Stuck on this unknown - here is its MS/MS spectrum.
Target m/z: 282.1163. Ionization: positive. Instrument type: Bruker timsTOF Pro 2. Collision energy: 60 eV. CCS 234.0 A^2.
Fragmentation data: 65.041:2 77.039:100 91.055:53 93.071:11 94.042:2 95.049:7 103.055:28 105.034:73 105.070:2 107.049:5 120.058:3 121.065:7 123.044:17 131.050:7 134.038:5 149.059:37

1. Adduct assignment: [M+H]+
2. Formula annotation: C14H19NO3S
3. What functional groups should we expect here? amide; thioether; benzene ring
4. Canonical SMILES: CC(C)NC(=O)CSCc1cccc2c1OCCO2
